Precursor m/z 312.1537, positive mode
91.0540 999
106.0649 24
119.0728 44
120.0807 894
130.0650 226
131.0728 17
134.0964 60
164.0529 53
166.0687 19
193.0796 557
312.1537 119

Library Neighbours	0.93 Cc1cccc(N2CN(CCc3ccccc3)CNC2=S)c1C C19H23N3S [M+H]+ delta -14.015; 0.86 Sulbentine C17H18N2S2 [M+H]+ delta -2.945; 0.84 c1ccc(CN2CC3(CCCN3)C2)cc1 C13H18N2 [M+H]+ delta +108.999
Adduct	[M+H]+
Candidate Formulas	C14H24ClF2NO2 (+0.2 ppm), C18H21N3S (+2.6 ppm), C16H23FNO2P (+4.4 ppm); 13 CHNOPSFCl formulas within 5 ppm
Formula	C18H21N3S
Precursor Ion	C18H22N3S+
Fragments	193.0796 C10H13N2S+, 164.0529 C9H10NS+, 134.0964 C9H12N+, 130.0650 C9H8N+, 120.0807 C8H10N+, 119.0728 C8H9N+, 91.0540 C7H7+
Diagnostic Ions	91.0540 = benzyl/tropylium
Rdbe	10
Name	5-benzyl-1-(2-ethylphenyl)-1,3,5-triazinane-2-thione
Smiles	c1cccc(CN2CNC(=S)N(c3ccccc3CC)C2)c1
Instrument	Orbitrap ID-X
Collision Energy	stepped or merged NCE 15/20/60
